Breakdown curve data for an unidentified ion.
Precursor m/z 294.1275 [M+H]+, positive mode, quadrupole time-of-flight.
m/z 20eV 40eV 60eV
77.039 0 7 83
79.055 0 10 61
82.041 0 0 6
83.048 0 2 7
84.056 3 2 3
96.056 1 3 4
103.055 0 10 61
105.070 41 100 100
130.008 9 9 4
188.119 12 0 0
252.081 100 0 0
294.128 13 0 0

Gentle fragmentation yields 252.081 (C11H14N3O2S+) as the main ion, while stronger fragmentation makes 105.070 (C8H9+) the main ion.
Q: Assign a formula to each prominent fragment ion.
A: 252.081 C11H14N3O2S+; 105.070 C8H9+; 103.055 C8H7+; 79.055 C6H7+; 77.039 C6H5+
Q: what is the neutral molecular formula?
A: C14H19N3O2S
Q: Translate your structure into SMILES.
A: CC(C)n1nccc1NS(=O)(=O)CCc1ccccc1
Q: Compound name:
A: 2-phenyl-N-[1-(propan-2-yl)-1H-pyrazol-5-yl]ethane-1-sulfonamide
